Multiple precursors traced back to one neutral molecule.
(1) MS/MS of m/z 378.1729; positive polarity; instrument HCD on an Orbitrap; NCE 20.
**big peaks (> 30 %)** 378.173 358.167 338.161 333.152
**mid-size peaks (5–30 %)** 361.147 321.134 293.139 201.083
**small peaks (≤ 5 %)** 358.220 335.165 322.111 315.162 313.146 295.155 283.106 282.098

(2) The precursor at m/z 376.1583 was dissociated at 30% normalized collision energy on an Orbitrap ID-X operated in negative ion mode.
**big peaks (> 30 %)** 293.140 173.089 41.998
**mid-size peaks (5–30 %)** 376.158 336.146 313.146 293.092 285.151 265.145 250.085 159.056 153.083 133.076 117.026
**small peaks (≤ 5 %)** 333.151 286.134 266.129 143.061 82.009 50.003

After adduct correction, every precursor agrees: 377.1656 from 378.1729 as [M+H]+; 377.1656 from 376.1583 as [M-H]-.
- Formula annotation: C18H21F2N5O2
- Determine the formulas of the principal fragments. from the [M+H]+ precursor, 358.167 C18H21FN5O2+; 338.161 C18H20N5O2+; 333.152 C17H19F2N4O+; 321.134 C18H17N4O2+; 201.083 C9H11F2N2O+
- Putative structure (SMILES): CC(C)Cn1ncc(C(=O)Nc2ccc3c(c2)CCN3C(N)=O)c1C(F)F
